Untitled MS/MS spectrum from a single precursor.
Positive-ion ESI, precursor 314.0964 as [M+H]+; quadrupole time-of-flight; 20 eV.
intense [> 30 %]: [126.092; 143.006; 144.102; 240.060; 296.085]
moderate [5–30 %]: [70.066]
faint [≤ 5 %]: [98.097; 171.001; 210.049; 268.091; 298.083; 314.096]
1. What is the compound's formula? C15H17ClFNO3
2. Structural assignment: C1CC1N(CC(C)C(=O)O)C(=O)Cc1c(F)cccc1Cl
3. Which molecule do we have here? 3-[2-(2-chloro-6-fluorophenyl)-N-cyclopropylacetamido]-2-methylpropanoic acid
